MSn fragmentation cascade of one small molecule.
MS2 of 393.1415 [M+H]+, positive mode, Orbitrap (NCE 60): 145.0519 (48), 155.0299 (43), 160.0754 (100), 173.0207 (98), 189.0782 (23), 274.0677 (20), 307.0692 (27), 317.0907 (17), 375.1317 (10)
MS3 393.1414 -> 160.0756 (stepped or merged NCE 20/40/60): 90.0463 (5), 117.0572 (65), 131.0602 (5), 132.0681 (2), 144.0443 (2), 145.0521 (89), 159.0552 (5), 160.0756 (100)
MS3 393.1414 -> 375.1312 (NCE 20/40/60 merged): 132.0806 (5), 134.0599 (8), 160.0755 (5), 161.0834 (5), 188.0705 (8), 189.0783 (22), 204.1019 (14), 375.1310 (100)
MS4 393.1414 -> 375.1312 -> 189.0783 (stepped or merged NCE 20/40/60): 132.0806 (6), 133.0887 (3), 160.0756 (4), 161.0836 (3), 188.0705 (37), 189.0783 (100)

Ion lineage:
C20H20F3N2O3+ -(C10H10F3NO2)-> C10H10NO+
C20H20F3N2O3+ -(H2O)-> C20H18F3N2O2+ -(C9H7F3N)-> C11H11NO2+
Question: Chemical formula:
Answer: C20H19F3N2O3
Question: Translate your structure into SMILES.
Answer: COc1ccc(NC(=O)c2cccc(C(F)(F)F)c2)cc1N1CCCCC1=O
